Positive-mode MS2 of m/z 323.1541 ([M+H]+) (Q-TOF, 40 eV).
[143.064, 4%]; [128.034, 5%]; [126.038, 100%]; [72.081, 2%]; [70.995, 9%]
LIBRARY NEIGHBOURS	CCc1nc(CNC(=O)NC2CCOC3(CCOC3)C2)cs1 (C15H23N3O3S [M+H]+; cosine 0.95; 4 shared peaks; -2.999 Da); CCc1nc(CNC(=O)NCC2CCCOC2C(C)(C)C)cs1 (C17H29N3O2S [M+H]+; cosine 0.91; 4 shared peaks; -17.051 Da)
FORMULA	C15H22N4O2S
FRAGMENTS	143.064 C6H11N2S+, 126.038 C6H8NS+
SMILES	CCc1nc(CNC(=O)NCC2CC(=O)N(C3CC3)C2)cs1
NAME	1-[(1-cyclopropyl-5-oxopyrrolidin-3-yl)methyl]-3-[(2-ethyl-1,3-thiazol-4-yl)methyl]urea
